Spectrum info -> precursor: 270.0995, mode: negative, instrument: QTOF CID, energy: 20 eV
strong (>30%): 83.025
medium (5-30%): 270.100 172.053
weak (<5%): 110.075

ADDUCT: [M-H]-
FORMULA: C13H13N5O2
SMILES: Cc1nc(CN(C)C(=O)c2ccc3[nH]cnc3c2)no1
NAME: N-methyl-N-[(5-methyl-1,2,4-oxadiazol-3-yl)methyl]-1H-1,3-benzodiazole-5-carboxamide
